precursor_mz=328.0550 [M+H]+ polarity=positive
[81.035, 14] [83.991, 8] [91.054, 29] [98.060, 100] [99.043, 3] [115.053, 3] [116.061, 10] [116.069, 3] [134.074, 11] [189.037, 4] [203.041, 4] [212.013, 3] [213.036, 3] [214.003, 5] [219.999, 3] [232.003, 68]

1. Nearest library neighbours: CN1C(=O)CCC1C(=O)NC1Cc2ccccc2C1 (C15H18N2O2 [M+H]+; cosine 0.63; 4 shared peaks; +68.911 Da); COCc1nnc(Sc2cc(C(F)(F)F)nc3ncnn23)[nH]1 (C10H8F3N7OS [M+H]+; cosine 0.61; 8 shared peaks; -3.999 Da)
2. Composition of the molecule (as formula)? C14H18BrNO3
3. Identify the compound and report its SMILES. CC(CO)(NC(=O)C1CC(O)C1)c1cccc(Br)c1
4. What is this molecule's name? (1s,3s)-N-[2-(3-bromophenyl)-1-hydroxypropan-2-yl]-3-hydroxycyclobutane-1-carboxamide
5. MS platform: Bruker timsTOF Pro 2
6. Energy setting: 40 eV
7. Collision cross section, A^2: 167.3
